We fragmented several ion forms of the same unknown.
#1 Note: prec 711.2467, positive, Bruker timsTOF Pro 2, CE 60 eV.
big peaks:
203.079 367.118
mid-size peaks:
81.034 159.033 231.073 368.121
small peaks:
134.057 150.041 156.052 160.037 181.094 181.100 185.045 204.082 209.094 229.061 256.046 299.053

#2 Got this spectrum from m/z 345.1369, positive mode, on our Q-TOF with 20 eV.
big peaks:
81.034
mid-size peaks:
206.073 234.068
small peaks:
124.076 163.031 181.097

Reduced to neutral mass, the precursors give 344.1287 from 711.2467 as [2M+Na]+, 344.1296 from 345.1369 as [M+H]+.
- What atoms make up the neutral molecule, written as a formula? C17H17FN4O3
- Write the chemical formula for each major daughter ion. from the [M+H]+ precursor, 234.068 C11H9FN3O2+, 206.073 C10H9FN3O+, 163.031 C8H4FN2O+, 81.034 C5H5O+
- Top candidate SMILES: CC(NC(=O)N(C)Cc1ccco1)c1nc(-c2ccc(F)cc2)no1
